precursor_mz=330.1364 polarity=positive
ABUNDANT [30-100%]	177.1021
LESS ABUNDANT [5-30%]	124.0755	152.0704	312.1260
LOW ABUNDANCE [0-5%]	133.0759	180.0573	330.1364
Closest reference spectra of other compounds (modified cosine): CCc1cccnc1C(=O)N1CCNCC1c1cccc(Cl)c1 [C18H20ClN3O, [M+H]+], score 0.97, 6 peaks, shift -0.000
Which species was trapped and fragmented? [M+H]+
Formula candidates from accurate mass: C18H20ClN3O (-1.1 ppm), C13H17F2N5O3 (-2.5 ppm), C11H16F5N5O (+4.9 ppm); 19 CHNOPSFCl formulas within 5 ppm
What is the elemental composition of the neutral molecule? C18H20ClN3O
Propose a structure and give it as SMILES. CCc1ccnc(C(=O)N2CCNC(c3ccc(Cl)cc3)C2)c1
Which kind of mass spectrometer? Orbitrap ID-X
Energy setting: 30% (normalized)
